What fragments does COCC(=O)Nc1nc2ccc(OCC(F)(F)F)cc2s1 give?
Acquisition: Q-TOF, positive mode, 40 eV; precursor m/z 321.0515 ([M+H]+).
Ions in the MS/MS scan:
#M/Z,int,ion
261.0306,999,C10H8F3N2OS+
249.0308,105,C9H8F3N2OS+
234.0203,202,C9H7F3NOS+
233.0120,50,C9H6F3NOS+
178.0197,624,C8H6N2OS+
166.0199,42,C7H6N2OS+
151.0091,85,
150.0250,132,C7H6N2S+
CCS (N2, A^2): 169.4
